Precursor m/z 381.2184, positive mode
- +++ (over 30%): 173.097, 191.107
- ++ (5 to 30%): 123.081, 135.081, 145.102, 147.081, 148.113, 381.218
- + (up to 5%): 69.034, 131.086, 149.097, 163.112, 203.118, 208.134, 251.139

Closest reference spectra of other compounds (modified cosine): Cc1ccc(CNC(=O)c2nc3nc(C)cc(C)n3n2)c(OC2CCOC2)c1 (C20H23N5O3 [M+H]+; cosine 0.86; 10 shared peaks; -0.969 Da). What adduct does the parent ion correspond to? [M+H]+. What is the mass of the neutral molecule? 380.2100. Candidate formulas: C13H29FN8O2S (-1.8 ppm), C23H28N2O3 (+3.0 ppm), C13H32N8OS2 (-7.7 ppm), C16H33N2O6P (+9.2 ppm); 50 CHNOPSFCl formulas within 10 ppm. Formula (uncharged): C23H28N2O3. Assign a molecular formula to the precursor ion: C23H29N2O3+. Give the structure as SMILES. Cc1ccc(CNC(=O)NC2(C)Cc3ccccc3C2)c(OC2CCOC2)c1. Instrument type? Bruker timsTOF Pro 2. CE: 20 eV. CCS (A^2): 189.0.
